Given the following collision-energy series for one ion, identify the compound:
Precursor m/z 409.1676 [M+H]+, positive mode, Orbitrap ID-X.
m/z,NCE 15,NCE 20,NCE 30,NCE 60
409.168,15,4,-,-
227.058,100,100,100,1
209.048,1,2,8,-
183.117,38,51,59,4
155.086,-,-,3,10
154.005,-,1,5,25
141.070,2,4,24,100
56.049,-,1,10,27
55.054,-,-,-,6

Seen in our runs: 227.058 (C10H12ClN2O2+) tops the low-energy scan, 141.070 (C11H9+) tops the high-energy scan.
- Which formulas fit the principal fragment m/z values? 227.058 C10H12ClN2O2+, 183.117 C14H15+, 154.005 C7H5ClNO+, 141.070 C11H9+, 56.049 C3H6N+
- What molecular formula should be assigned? C24H25ClN2O2
- Compound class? Benzenoids > Naphthalenes
- In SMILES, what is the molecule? c12ccccc1cc(CC(C)(C)NCC(O)COc1cccc(Cl)c1C#N)cc2
